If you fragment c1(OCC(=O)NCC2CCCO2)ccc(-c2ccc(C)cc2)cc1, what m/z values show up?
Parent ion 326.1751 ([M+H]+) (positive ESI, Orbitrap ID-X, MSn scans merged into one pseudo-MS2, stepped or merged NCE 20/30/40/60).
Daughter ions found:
| m/z | rel. int. | ion |
|---|---|---|
| 67.0540 | 22 | C5H7+ |
| 70.0649 | 15 | C4H8N+ |
| 85.0646 | 53 | C5H9O+ |
| 102.0912 | 23 | C5H12NO+ |
| 114.0912 | 14 | C6H12NO+ |
| 152.0619 | 33 | C12H8+ |
| 153.0697 | 12 | C12H9+ |
| 154.0774 | 18 | C12H10+ |
| 165.0698 | 12 | C13H9+ |
| 167.0853 | 16 | C13H11+ |
| 169.1010 | 20 | C13H13+ |
| 184.0881 | 19 | C13H12O+ |
| 197.0959 | 59 | C14H13O+ |
| 242.1175 | 23 | C15H16NO2+ |
| 308.1645 | 31 | C20H22NO2+ |
| 326.1749 | 100 | C20H24NO3+ |
